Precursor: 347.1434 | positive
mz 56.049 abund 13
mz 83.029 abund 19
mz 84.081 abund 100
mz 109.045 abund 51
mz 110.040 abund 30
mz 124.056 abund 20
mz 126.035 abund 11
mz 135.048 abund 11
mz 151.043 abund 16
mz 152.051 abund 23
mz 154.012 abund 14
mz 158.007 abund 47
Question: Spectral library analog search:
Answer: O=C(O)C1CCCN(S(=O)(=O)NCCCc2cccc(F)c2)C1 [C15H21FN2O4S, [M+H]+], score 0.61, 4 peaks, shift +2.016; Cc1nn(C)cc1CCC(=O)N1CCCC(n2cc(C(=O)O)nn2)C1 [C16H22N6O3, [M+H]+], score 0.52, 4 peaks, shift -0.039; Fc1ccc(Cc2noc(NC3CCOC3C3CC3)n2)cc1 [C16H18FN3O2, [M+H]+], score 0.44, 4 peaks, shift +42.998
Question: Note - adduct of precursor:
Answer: [M+H]+
Question: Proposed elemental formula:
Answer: C15H23FN2O4S
Question: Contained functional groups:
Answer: alcohol; aniline nitrogen; sulfonamide; benzene ring; piperidine; aryl fluoride
Question: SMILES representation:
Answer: CCOC1CCCN(S(=O)(=O)c2cc(F)ccc2NCCO)C1
Question: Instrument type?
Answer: Orbitrap ID-X
Question: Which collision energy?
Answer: NCE 60%
